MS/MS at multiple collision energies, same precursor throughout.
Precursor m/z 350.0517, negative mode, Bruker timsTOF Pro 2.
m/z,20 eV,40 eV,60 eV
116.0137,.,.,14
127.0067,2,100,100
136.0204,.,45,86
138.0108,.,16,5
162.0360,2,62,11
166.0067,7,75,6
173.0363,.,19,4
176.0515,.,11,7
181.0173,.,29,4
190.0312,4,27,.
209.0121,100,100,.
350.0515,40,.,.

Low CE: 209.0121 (C9H6ClN2O2-) most intense. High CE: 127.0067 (C5H4ClN2-) most intense.
Q: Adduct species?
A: [M-H]-
Q: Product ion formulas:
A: 209.0121 C9H6ClN2O2-; 190.0312 C10H5FNO2-; 181.0173 C8H6ClN2O-; 176.0515 C10H7FNO-; 173.0363 C9H5N2O2-; 166.0067 C8H5ClNO-; 162.0360 C9H5FNO-; 136.0204 C7H3FNO-
Q: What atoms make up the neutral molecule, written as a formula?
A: C16H12ClF2N3O2
Q: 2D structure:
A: O=C(Nc1ccc(Cl)cn1)C1CC(=O)N(c2ccc(F)cc2F)C1
